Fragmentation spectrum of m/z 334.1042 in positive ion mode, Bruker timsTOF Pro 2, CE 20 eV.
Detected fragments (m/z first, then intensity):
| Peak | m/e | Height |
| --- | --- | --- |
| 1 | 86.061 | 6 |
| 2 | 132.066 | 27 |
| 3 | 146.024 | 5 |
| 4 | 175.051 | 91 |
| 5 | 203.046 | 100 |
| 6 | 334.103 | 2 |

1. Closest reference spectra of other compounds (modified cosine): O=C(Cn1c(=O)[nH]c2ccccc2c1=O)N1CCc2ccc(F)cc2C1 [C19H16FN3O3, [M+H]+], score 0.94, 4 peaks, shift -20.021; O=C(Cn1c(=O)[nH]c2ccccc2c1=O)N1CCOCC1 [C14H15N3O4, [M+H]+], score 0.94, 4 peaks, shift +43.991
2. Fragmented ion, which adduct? [M+H]+
3. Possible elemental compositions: C15H15N3O6 (+2.5 ppm), C14H10F3N7 (+5.8 ppm), C11H17FN5O4P (-9.9 ppm); 72 CHNOPSFCl formulas within 10 ppm
4. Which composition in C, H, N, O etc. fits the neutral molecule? C15H15N3O6
5. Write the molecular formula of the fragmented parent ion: C15H16N3O6+
6. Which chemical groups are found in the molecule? carboxylic acid; amide; benzene ring; morpholine; pyrimidine
7. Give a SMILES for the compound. O=C(O)C1COCCN1C(=O)Cn1c(=O)[nH]c2ccccc2c1=O
